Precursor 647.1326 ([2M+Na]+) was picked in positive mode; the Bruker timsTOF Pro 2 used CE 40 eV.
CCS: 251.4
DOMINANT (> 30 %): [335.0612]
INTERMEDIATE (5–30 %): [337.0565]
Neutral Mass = 312.0715
Formula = C12H16N4O2S2
